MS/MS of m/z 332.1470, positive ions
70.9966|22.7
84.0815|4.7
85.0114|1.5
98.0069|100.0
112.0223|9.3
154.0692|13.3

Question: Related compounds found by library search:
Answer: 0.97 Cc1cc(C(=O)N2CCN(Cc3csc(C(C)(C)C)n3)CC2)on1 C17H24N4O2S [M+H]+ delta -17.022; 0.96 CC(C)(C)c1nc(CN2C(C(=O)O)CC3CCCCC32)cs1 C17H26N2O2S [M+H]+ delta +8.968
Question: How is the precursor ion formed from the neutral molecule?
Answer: [M+H]+
Question: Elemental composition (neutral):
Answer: C14H25N3O2S2
Question: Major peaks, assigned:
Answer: 154.0692 C8H12NS+; 98.0069 C4H4NS+; 84.0815 C5H10N+
Question: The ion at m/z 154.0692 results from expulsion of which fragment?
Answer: C6H14N2O2S
Question: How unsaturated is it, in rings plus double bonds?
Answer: 4
Question: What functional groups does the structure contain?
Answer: secondary amine, sulfonamide, piperidine, thiazole
Question: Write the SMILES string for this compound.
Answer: s1cc(CNC2CCN(S(C)(=O)=O)CC2)nc1C(C)(C)C
Question: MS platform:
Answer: Bruker timsTOF Pro 2
Question: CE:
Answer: 60 eV
Question: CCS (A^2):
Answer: 175.8
